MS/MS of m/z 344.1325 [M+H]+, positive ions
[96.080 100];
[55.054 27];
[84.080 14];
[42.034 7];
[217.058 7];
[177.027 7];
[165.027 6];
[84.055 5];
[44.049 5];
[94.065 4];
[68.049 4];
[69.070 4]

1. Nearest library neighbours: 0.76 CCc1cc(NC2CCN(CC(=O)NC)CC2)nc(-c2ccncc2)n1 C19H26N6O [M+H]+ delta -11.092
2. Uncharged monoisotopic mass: 343.1256
3. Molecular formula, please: C14H16F3N5O2
4. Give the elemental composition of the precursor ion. C14H17F3N5O2+
5. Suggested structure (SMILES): Cc1nc(CN2CCC(Oc3nccc(C(F)(F)F)n3)CC2)no1
6. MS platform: Orbitrap ID-X
7. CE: 60% (normalized)
